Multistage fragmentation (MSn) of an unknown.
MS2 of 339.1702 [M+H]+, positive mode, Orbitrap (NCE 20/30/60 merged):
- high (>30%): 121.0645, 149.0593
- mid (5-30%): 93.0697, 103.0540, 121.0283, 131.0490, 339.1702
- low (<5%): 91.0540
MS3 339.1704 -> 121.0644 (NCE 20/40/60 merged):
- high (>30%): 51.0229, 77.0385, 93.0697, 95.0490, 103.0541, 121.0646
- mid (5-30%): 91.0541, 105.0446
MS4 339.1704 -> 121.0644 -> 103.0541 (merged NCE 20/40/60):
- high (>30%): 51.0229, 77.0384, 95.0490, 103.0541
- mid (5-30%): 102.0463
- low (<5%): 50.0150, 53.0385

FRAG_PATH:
C20H23N2O3+ -(C12H14N2O2)-> C8H9O+ -(H2O)-> C8H7+
1. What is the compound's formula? C20H22N2O3
2. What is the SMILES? CCOc1ccccc1C(=O)Nc1ccc(C)c(N2CCCC2=O)c1
